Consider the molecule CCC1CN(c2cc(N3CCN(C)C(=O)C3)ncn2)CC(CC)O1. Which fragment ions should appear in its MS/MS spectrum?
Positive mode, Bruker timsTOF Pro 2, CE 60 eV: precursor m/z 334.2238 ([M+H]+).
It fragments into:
+++ above 30% of base peak: [149.0830 136.0874 249.1719 135.0692 263.1873 177.1138 232.1199 163.0985 191.1296 175.0985]
++ 5-30%: [161.0833 137.0835 123.0681 122.0713 150.0910 189.1144 220.1207 148.0822 108.0590 246.1350]
